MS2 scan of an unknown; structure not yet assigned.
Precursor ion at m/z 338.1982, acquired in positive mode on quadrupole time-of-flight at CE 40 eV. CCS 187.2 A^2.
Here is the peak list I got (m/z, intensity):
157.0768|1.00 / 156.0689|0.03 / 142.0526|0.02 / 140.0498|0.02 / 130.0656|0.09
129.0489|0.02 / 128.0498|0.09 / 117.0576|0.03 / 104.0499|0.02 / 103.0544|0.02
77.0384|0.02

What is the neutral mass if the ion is [M+H]+? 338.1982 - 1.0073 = 337.1909 Da.
Formula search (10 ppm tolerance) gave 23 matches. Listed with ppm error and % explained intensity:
C16H24FN5O2 -1.4 ppm, 97%
C19H23N5O +2.0 ppm, 98%
C17H28N3O2P -2.9 ppm, 97%
C16H27N5OS -8.0 ppm, 99%
Equal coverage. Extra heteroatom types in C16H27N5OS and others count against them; C19H23N5O stands (+2.0 ppm, RDBE 11).
Main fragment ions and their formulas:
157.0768 C10H9N2+, loss of C9H15N3O
128.0498 C9H6N+, loss of C10H18N4O
Here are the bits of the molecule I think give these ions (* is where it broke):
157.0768 *Cc1cnn(-c2ccccc2)c1
ID: c1ccc(-n2cc(Cn3nccc3NCC3CCOCC3)cn2)cc1  FORMULA: C19H23N5O
